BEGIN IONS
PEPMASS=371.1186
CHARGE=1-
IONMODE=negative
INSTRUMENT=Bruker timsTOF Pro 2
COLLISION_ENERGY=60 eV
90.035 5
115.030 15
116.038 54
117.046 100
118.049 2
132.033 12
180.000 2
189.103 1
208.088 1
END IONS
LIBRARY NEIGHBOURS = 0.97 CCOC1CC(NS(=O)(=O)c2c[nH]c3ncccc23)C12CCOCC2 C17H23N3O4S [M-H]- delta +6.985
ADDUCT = [M-H]-
FORMULA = C18H20N4O3S
PRECURSOR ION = C18H19N4O3S-
FRAGMENTS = 117.046 C7H5N2-; 116.038 C7H4N2-; 115.030 C7H3N2-
SMILES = CC(C)(C)NC(=O)c1ccc(NS(=O)(=O)c2c[nH]c3ncccc23)cc1
